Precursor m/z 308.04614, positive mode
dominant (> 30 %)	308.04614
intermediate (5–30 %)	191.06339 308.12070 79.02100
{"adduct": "[M+Na]+", "neutral_mass": "285.0568", "formula": "C13H13ClFNO3", "rdbe": "7", "smiles": "O=C(O)C1CCCN(C(=O)c2c(F)cccc2Cl)C1", "instrument": "Orbitrap ID-X", "collision_energy": "20% (normalized)"}
